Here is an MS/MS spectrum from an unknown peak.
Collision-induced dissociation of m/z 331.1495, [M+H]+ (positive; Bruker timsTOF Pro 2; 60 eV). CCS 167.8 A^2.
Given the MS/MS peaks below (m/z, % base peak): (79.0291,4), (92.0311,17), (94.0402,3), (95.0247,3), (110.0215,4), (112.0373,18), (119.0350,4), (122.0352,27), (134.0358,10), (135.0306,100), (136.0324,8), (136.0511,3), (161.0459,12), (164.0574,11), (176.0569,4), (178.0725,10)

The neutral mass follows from [M+H]+ as 331.1495 - 1.0073 = 330.1422 Da.
Candidates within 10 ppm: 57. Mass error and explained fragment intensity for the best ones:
C13H17F3N6O +1.9 ppm, 100%
C15H23FN2O3S +2.7 ppm, 93%
C15H18N6O3 -5.5 ppm, 100%
C18H22N2O2S +6.1 ppm, 91%
Equally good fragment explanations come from C13H17F3N6O and C15H18N6O3. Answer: C13H17F3N6O, with +1.9 ppm error and RDBE 7.
What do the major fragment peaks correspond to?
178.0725 C7H8N5O+, loss of C6H10F3N
176.0569 C7H6N5O+, loss of C6H12F3N
164.0574 C6H6N5O+, loss of C7H12F3N
161.0459 C7H5N4O+, loss of C6H13F3N2
135.0306 C5H3N4O+, loss of C8H15F3N2
119.0350 C5H3N4+, loss of C8H15F3N2O
112.0373 C3H5F3N+, loss of C10H13N5O
110.0215 C3H3F3N+, loss of C10H15N5O
92.0311 C3H4F2N+, loss of C10H14FN5O
The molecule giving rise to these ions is c1(=O)nc(N2CCN(CC(F)(F)F)CC(C)C2)[nH]c2[nH]ncc12 (C13H17F3N6O).
